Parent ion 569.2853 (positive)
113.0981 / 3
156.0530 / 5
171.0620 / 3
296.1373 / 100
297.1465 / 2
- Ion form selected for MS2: [2M+Na]+
- So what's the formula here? C15H19N3O2
- functional_groups: pyridine
- Predicted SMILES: Cc1cccnc1-c1noc(C2OCCC2C(C)C)n1
- Instrument: Bruker timsTOF Pro 2
- Energy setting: 60 eV
- CCS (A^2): 233.1
